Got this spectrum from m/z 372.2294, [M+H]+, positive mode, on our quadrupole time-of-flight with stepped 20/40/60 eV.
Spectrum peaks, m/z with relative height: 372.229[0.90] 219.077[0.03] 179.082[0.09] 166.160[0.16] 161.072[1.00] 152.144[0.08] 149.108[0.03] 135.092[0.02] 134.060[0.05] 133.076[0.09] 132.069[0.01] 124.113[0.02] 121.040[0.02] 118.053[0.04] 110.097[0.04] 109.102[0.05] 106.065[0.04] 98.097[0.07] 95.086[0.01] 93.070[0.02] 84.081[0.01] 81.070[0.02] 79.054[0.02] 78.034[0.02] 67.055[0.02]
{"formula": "C21H29N3O3", "smiles": "n1cc(C(=O)OCC(=O)N2CCC(C)C3CCCCC32)ccc1NC1CC1"}
